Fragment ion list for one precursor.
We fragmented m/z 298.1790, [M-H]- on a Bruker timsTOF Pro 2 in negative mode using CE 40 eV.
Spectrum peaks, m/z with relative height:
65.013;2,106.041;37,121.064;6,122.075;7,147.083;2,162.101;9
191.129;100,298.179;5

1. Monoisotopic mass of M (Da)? 299.1858
2. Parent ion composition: C15H20N7-
3. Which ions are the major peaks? 191.129 C10H15N4-, 121.064 C6H7N3-, 106.041 C5H4N3-
4. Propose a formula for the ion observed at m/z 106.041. C5H4N3-
5. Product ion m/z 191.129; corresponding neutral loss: C5H5N3
6. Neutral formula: C15H21N7
7. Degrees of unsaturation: 9
8. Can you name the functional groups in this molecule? aniline nitrogen, piperidine, pyrimidine
9. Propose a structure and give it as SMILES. c1(N2CCCC(c3n[nH]c(C4CC4)n3)C2)cc(C)nc(N)n1
